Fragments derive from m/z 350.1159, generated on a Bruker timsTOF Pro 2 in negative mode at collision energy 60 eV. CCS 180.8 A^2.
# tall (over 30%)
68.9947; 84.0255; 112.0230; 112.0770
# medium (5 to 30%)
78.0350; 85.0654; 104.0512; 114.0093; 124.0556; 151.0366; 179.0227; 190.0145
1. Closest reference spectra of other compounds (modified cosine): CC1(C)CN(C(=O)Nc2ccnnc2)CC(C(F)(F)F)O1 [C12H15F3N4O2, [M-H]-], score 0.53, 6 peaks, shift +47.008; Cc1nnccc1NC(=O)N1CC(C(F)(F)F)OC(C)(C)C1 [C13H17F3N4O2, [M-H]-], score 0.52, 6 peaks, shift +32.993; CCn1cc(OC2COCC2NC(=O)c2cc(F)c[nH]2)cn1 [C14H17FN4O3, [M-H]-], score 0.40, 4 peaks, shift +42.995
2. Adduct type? [M-H]-
3. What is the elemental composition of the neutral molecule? C14H20F3N3O2S
4. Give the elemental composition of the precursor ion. C14H19F3N3O2S-
5. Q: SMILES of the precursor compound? CCc1cnc(CNC(=O)N2CC(C(F)(F)F)OC(C)(C)C2)s1
